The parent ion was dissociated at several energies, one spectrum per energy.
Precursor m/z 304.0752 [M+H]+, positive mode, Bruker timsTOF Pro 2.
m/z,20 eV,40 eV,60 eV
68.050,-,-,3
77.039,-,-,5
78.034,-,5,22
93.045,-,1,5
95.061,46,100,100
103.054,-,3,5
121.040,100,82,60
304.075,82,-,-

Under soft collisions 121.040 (C6H5N2O+) leads; under hard collisions 95.061 (C5H7N2+) leads.
Assign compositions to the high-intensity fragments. 121.040 C6H5N2O+, 95.061 C5H7N2+, 78.034 C5H4N+
Formula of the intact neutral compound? C14H13N3O3S
Tentative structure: O=C(Nc1ccncc1)NC1CS(=O)(=O)c2ccccc21
